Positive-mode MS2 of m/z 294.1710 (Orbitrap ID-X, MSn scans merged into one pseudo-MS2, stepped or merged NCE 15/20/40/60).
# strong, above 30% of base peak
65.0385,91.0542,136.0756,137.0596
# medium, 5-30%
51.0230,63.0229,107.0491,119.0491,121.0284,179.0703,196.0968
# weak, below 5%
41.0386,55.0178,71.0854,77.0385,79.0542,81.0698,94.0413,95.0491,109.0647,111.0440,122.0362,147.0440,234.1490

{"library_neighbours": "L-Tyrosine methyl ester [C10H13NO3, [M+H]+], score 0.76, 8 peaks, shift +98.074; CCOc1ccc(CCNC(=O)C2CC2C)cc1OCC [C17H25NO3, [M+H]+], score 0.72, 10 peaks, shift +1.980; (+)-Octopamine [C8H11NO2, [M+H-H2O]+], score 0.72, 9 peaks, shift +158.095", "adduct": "[M+H]+", "neutral_mass": "293.1627", "candidate_formulas": "C17H19N5 (-1.1 ppm), C9H23N7O2S (+1.1 ppm), C14H28FNS2 (-3.4 ppm), C16H23NO4 (+3.5 ppm), C14H25F2NOS (+4.2 ppm); 8 CHNOPSFCl formulas within 5 ppm", "formula": "C16H23NO4", "precursor_ion": "C16H24NO4+", "fragments": "196.0968 C10H14NO3+, 179.0703 C10H11O3+, 137.0596 C8H9O2+, 136.0756 C8H10NO+, 119.0491 C8H7O+, 107.0491 C7H7O+, 91.0542 C7H7+, 65.0385 C5H5+", "smiles": "CCCCCC(=O)NC(Cc1ccc(O)cc1)C(=O)OC", "name": "Defensamide"}
